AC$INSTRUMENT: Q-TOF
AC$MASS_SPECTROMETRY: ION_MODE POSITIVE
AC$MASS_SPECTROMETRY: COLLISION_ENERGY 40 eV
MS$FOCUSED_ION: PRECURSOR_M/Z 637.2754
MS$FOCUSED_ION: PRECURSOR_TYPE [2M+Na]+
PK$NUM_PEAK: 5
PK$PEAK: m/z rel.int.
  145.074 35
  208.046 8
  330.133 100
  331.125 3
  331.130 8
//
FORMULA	C17H17N5O
FRAGMENTS	330.133 C17H17N5NaO+; 145.074 C7H10N2Na+
SMILES	c1ccc(CCNC(=O)Nc2cnn(-c3ccccc3)c2)nc1
